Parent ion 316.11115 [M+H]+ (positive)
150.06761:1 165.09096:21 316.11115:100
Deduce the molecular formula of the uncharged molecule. C16H17N3O2S
Degree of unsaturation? 10
Identified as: N-[2-(3,4-dimethoxyphenyl)ethyl]thieno[2,3-d]pyrimidin-4-amine
Enter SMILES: c1c(CCNc2ncnc3sccc23)ccc(OC)c1OC
Which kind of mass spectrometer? Orbitrap ID-X
Collision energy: NCE 20
